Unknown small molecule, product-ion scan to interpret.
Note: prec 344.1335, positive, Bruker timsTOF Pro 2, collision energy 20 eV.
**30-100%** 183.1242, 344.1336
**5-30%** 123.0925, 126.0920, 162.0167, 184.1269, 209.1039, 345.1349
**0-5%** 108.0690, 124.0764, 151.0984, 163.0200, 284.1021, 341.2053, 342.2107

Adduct [M+H]+ -> M = 344.1335 - 1.0073 = 343.1262 Da
Mass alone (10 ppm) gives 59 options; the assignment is C14H16F3N5O2, error +1.8 ppm, RDBE 8.
Consistent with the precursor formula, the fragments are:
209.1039 C9H13N4O2+, loss of C5H4F3N
183.1242 C8H15N4O+, loss of C6H2F3NO
162.0167 C6H3F3NO+, loss of C8H14N4O
The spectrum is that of 4-[(3S,4S)-4-methoxy-1-[5-(trifluoromethyl)-1H-pyrrole-3-carbonyl]pyrrolidin-3-yl]-1-methyl-1H-1,2,3-triazole, C14H16F3N5O2, SMILES COC1CN(C(=O)c2c[nH]c(C(F)(F)F)c2)CC1c1cn(C)nn1.
